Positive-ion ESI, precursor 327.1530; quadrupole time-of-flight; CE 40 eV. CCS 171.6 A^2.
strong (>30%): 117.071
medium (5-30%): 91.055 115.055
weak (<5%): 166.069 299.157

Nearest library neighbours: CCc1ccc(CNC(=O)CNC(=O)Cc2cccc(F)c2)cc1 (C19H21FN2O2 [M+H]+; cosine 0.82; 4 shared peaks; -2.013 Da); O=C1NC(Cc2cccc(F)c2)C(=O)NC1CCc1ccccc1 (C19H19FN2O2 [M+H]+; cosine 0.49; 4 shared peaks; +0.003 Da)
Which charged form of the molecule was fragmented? [M+H]+
Molecular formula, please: C19H22N2OS
Key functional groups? amide; benzene ring; piperidine; thiazole
Structure, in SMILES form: Cc1csc(C2CCN(C(=O)C3(c4ccccc4)CC3)CC2)n1
